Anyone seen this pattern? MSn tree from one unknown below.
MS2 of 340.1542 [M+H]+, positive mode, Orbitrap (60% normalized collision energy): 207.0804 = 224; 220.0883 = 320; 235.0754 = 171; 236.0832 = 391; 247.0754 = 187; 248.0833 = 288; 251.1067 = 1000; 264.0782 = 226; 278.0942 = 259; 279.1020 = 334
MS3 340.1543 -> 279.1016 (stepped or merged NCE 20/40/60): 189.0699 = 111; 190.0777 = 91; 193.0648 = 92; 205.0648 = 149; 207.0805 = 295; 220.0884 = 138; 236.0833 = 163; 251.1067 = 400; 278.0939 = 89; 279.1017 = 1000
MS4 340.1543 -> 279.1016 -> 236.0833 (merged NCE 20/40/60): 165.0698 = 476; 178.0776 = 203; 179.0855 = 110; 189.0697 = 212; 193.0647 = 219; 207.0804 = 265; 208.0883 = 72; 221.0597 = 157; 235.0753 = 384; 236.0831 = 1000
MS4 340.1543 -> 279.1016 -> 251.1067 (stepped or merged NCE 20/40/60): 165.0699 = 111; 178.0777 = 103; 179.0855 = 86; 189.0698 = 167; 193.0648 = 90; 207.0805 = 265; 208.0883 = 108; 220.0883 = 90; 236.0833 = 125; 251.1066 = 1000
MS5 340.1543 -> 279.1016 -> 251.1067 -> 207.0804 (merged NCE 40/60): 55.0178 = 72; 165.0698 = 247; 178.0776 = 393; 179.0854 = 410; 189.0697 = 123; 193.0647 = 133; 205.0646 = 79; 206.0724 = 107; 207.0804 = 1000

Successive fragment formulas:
C20H22NO4+ -(C2H7NO)-> C18H15O3+ -(C2H3O)-> C16H12O2+
C20H22NO4+ -(C2H7NO)-> C18H15O3+ -(CO)-> C17H15O2+ -(C2H4O)-> C15H11O+
{"formula": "C20H21NO4", "smiles": "COc1cc2c(cc1OC)-c1c3c(cc4c1C(C2)N(C)CC4)OCO3", "name": "L-dicentrine"}
